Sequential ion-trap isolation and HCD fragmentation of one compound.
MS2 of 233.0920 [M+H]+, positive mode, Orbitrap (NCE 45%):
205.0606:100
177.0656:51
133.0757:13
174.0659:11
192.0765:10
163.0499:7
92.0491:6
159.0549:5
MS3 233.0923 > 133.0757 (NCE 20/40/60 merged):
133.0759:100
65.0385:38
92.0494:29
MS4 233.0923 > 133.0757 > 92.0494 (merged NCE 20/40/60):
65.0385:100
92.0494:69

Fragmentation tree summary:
C12H13N2O3+ -(C4H4O3)-> C8H9N2+ -(C2H3N)-> C6H6N+
Empirical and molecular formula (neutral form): C12H12N2O3. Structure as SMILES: CCn1c(=O)c(C)nc2cc(C(=O)O)ccc21.
